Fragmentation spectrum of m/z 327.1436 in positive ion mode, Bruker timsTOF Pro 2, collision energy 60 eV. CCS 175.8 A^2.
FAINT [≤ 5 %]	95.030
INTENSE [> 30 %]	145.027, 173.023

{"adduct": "[M+H]+", "formula": "C15H17F3N4O", "fragments": "145.027 C7H4F3+", "smiles": "CC(C)c1nncn1CCNC(=O)c1ccc(C(F)(F)F)cc1"}
